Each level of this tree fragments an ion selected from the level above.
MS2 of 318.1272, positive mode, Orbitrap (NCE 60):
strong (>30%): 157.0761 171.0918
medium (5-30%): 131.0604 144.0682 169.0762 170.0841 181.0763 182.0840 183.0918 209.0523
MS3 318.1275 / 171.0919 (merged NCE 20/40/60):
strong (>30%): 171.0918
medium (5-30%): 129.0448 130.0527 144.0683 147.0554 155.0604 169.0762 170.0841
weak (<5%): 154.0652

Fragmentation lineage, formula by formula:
C16H20N3O2S+, minus C5H9NO2S gives C11H11N2+
Precursor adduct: [M+H]+. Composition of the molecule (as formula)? C16H19N3O2S. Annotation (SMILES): c1ccc2ccc(C3CCN(S(=O)(=O)C4CC4)CC3)nc2n1.
